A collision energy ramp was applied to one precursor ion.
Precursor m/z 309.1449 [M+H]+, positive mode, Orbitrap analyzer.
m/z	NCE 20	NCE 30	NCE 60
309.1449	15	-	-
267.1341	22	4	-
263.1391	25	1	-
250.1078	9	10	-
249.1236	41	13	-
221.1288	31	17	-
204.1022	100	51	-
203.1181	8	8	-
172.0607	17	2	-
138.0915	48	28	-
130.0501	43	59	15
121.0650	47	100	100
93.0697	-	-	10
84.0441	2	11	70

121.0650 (C8H9O+) becomes the base peak at high energy, while 204.1022 (C12H14NO2+) holds that role at low energy.
- Formula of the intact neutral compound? C15H20N2O5
- Identify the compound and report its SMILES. C(CC(NC(C)=O)C(=O)NCCc1ccc(O)cc1)C(=O)O
